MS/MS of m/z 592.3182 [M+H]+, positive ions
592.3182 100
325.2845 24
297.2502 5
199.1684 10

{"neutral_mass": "591.3106", "formula": "C32H44F3N3O2S", "rdbe": "11", "class": "Benzothiazines / Phenothiazines", "groups": "ester; tertiary amine; aniline nitrogen; benzene ring; piperazine; trifluoromethyl; long alkyl chain", "smiles": "CCCCCCCCCC(=O)OCCN1CCN(CCCN2c3ccccc3Sc3ccc(C(F)(F)F)cc32)CC1", "name": "Fluphenazine decanoate", "instrument": "Orbitrap ID-X", "collision_energy": "NCE 20"}
